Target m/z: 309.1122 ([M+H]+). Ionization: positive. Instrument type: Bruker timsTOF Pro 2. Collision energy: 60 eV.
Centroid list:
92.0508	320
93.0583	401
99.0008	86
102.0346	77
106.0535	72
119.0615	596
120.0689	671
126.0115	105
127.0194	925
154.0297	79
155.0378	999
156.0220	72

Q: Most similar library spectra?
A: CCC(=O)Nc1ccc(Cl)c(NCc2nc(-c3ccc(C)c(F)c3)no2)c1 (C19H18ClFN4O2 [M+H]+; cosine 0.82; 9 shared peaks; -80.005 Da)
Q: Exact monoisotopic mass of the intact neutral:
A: 308.1040
Q: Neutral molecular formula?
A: C14H17ClN4O2
Q: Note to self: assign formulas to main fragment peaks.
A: 156.0220 C7H7ClNO+; 155.0378 C7H8ClN2+; 126.0115 C6H5ClN+; 120.0689 C7H8N2+; 106.0535 C6H6N2+; 102.0346 C7H4N+; 92.0508 C6H6N+
Q: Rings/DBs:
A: 8
Q: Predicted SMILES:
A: CCCc1noc(CNc2cc(NC(C)=O)ccc2Cl)n1
